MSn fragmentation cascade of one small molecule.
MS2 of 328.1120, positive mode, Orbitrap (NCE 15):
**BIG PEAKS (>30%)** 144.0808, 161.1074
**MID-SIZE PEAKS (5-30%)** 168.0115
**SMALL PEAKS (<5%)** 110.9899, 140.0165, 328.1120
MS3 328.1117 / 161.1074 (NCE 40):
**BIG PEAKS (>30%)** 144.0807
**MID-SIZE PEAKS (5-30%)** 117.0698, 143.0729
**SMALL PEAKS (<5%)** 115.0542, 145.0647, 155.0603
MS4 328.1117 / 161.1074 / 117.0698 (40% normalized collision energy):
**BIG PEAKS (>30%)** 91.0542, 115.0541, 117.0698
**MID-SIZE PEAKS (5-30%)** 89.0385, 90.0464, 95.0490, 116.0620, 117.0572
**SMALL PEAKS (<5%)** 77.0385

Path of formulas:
C17H18N3O2S+, minus C7H5NO2S gives C10H13N2+, minus CH4N2 gives C9H9+
Adduct: [M+H]+. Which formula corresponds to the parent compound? C17H17N3O2S. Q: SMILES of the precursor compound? O=C(CNC(=O)c1cccs1)NCCc1c[nH]c2ccccc12. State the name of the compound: N-[2-(1H-indol-3-yl)ethyl]-2-[(thiophen-2-yl)formamido]acetamide.
